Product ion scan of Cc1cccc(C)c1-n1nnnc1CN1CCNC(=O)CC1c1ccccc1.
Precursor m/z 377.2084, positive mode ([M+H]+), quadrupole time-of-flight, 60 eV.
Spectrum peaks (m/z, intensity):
(77.040,13),(99.056,8),(103.055,100),(105.071,3),(130.066,3),(131.050,84),(132.068,2),(174.092,16)
CCS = 186.3
